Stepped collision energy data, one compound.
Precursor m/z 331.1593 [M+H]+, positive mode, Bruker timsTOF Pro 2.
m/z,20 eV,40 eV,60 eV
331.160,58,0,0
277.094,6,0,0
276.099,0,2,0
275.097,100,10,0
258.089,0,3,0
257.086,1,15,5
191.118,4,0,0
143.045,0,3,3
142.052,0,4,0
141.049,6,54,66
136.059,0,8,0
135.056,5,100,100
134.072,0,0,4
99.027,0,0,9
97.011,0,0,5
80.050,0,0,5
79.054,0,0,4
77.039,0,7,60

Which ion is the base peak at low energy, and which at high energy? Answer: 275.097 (C13H15N4OS+) and 135.056 (C7H7N2O+), respectively.
Fragment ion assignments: 275.097 C13H15N4OS+; 257.086 C13H13N4S+; 141.049 C6H9N2S+; 135.056 C7H7N2O+. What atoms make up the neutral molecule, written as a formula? C17H22N4OS. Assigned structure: CC(C)(C)n1nc(C(=O)Nc2nc3c(s2)CCC3)cc1C1CC1.
